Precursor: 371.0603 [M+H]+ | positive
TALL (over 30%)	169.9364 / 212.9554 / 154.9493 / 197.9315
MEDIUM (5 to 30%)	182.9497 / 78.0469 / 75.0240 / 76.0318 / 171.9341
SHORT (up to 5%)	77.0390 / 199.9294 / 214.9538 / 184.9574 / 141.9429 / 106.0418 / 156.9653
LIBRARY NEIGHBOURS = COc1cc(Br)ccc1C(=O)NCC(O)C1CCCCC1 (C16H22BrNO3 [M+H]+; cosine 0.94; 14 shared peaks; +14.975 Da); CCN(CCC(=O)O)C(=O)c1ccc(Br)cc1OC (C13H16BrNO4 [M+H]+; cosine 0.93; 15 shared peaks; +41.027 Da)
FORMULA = C15H19BrN2O4
DIAGNOSTIC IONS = 77.0390 = phenyl
SMILES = C1C(CC(=O)NC)C(O)CN1C(=O)c1c(Br)cccc1OC
INSTRUMENT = Bruker timsTOF Pro 2
COLLISION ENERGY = 60 eV
CCS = 172.1
